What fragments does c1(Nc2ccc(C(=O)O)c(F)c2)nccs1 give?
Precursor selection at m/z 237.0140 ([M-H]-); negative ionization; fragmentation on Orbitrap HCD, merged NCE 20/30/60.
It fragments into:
STRONG (> 30 %) | 135.036 / 193.023 / 237.013
MEDIUM (5–30 %) | 115.030 / 173.017 / 179.026
WEAK (≤ 5 %) | 123.002
